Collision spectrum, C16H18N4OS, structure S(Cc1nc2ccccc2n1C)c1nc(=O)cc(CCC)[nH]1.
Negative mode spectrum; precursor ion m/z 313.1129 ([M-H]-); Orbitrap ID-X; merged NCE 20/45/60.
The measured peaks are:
41.9979:16 57.9750:43 131.0604:6 137.0709:12 140.0039:9 168.0349:8 177.0478:4 181.0427:16 187.0195:2 298.0873:8 313.1107:100
